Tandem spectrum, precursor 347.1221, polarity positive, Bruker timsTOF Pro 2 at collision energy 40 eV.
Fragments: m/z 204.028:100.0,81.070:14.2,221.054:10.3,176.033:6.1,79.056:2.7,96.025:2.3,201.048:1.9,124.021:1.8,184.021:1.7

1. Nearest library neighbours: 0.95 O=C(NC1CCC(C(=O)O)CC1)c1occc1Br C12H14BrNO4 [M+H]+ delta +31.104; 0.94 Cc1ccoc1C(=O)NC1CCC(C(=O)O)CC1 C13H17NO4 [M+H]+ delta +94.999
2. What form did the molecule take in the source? [M+H]+
3. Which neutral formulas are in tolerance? C10H21ClF2N6OS (-1.7 ppm), C15H17F3N2O4 (+2.3 ppm), C10H24ClN4O5P (-7.1 ppm), C11H19F4N4O2P (-9.7 ppm); 89 CHNOPSFCl formulas within 10 ppm
4. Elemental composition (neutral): C15H17F3N2O4
5. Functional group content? carboxylic acid; amide; pyridine; trifluoromethyl
6. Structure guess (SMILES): O=C(NC1CCC(C(=O)O)CC1)c1cccnc1OCC(F)(F)F
7. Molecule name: 4-[2-(2,2,2-trifluoroethoxy)pyridine-3-amido]cyclohexane-1-carboxylic acid
